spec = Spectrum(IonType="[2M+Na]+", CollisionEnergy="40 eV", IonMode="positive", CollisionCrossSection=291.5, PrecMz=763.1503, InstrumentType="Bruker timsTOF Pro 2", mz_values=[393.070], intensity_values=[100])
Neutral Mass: 370.0799
Formula: C16H16F2N2O4S
